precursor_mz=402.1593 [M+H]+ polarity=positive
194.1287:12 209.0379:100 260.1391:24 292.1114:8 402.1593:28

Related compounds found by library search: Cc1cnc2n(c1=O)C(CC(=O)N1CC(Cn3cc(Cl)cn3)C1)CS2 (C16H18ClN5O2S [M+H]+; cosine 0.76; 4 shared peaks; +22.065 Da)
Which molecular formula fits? C19H23N5O3S
double_bond_equivalents: 11
Canonical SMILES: C1CC(COc2ccc(C)nn2)CN1C(=O)CC1CSc2ncc(C)c(=O)n21
Instrument: Orbitrap ID-X
Collision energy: NCE 20%
